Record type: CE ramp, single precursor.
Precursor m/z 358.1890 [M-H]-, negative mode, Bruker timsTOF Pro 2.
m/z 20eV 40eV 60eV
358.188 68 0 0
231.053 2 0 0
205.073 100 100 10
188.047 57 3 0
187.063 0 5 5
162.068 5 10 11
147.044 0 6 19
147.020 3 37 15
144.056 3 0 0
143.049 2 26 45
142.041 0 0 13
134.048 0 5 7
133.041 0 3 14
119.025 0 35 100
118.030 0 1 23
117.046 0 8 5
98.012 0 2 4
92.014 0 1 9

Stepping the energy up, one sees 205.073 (C9H9N4O2-) lose its lead to 119.025 (C6H3N2O-).
Label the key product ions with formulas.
205.073 C9H9N4O2-; 188.047 C9H6N3O2-; 162.068 C8H8N3O-; 142.041 C8H4N3-; 133.041 C7H5N2O-; 119.025 C6H3N2O-; 118.030 C7H4NO-
What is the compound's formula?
C18H25N5O3
Propose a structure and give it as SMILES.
Cc1nn(CC(=O)NC(=O)NC2CCCC(C)C2C)c(=O)c(C#N)c1C
